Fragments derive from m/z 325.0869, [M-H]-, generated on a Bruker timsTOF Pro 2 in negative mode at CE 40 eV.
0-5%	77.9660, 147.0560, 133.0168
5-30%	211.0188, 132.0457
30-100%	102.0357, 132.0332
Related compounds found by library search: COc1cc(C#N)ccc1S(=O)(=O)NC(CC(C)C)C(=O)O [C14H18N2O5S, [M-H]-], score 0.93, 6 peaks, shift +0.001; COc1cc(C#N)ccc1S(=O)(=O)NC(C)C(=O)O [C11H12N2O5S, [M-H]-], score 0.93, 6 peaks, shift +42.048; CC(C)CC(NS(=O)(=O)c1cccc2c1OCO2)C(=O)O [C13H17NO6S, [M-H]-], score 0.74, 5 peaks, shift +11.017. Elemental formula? C14H18N2O5S. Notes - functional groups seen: carboxylic acid, methoxy, nitrile, sulfonamide, benzene ring. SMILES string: CCC(C)C(NS(=O)(=O)c1ccc(C#N)cc1OC)C(=O)O.
